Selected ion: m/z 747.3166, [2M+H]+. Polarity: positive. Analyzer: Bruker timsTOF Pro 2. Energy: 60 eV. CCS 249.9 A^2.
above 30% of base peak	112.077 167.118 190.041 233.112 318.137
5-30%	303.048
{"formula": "C20H24ClN3O2", "rdbe": "10", "smiles": "CCC(=O)N1CCCC(c2nc(C3(c4cccc(Cl)c4)CCC3)no2)C1"}
